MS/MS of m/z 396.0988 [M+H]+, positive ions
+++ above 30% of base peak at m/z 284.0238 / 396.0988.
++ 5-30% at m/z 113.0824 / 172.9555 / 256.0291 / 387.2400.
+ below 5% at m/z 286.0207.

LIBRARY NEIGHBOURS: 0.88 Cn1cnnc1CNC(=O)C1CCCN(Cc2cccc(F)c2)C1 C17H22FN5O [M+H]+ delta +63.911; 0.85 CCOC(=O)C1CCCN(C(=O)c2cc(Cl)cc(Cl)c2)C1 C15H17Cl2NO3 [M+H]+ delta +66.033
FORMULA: C17H19Cl2N5O2
SMILES: O=C(c1ccc(Cl)c(Cl)c1)N1CCCC(C(=O)N(C)Cc2nnc[nH]2)C1
NAME: 1-(3,4-dichlorobenzoyl)-N-methyl-N-[(4H-1,2,4-triazol-3-yl)methyl]piperidine-3-carboxamide
INSTRUMENT: Bruker timsTOF Pro 2
COLLISION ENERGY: 20 eV
CCS: 189.6
